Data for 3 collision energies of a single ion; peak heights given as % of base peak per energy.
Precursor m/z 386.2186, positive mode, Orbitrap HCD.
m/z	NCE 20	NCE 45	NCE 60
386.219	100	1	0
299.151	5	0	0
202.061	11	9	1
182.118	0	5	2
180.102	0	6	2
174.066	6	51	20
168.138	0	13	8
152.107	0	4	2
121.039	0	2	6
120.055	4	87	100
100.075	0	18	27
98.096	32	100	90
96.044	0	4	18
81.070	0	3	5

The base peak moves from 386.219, C20H28N5O3+, at the lowest energy to 120.055, C6H6N3+, at the highest.
Adduct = [M+H]+
Formula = C20H27N5O3
Smiles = O=C(CCc1nc(-c2ccccn2)no1)N1CCC(CN2CCOCC2)CC1
